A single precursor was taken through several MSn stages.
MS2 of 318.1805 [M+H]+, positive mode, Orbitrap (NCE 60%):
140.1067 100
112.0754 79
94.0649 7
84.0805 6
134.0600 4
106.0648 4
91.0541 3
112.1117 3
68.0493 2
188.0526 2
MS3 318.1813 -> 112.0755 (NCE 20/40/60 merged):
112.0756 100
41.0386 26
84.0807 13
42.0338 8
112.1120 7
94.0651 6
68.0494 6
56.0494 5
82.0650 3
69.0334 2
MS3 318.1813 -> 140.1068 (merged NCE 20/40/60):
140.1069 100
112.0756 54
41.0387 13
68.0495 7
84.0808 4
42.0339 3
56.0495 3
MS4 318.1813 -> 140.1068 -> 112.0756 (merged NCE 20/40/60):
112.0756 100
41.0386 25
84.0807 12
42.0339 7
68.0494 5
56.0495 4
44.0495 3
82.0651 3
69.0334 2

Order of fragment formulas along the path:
C17H24N3O3+ -(C11H14N2O2)-> C6H10NO+
C17H24N3O3+ -(C9H10N2O2)-> C8H14NO+ -(C2H4)-> C6H10NO+
{"formula": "C17H23N3O3", "smiles": "CNC(=O)c1cccc(NC(=O)C2(N3CCOCC3)CCC2)c1"}
